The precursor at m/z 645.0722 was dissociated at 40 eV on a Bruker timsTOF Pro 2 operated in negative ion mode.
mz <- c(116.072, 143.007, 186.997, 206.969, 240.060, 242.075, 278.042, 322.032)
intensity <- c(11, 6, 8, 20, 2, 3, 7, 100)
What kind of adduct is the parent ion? [2M-H]-. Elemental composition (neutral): C12H15ClFNO4S. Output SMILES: CCCN(CC(=O)O)S(=O)(=O)Cc1ccc(F)c(Cl)c1.
